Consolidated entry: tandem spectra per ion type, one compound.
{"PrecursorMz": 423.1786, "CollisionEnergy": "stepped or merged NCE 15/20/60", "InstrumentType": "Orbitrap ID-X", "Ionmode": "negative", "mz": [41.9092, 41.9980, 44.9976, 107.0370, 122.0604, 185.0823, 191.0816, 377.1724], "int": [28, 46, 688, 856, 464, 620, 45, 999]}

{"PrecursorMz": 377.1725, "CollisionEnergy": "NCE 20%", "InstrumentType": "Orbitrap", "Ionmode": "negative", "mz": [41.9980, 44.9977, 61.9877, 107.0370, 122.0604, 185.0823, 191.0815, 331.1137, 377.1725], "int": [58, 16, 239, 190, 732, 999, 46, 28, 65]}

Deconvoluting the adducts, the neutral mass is 378.1804 from 423.1786 as [M+HCOO]-; 378.1798 from 377.1725 as [M-H]-.
- Determine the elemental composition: C20H22N6O2
- Top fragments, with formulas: from the [M-H]- precursor, 41.9980 CNO-
- Annotation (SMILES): C1(c2cc(-c3cnccn3)nn2CCNC(=O)Nc2ccccc2OC)CC1
